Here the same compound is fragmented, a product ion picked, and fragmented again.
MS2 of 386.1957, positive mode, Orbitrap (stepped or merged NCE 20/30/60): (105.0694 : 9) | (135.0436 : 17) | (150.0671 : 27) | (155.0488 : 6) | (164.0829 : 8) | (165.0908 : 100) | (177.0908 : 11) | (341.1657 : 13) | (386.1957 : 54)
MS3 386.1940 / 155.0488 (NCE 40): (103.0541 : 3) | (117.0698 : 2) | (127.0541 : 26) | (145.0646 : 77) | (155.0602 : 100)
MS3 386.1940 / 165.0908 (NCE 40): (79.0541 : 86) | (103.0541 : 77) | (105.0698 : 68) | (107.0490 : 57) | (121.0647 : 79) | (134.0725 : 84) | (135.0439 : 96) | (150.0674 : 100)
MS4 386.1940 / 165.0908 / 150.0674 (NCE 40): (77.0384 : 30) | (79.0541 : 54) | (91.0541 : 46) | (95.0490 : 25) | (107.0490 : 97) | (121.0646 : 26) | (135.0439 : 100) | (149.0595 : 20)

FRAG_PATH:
C22H28NO5+, minus C11H21NO4 gives C11H7O+
C22H28NO5+, minus C12H15NO3 gives C10H13O2+, minus CH3 gives C9H10O2+
ADDUCT	[M+H]+
FORMULA	C22H27NO5
SMILES	COc1ccc(CCNC(=O)COc2cccc3c2OC(C)(C)C3)cc1OC
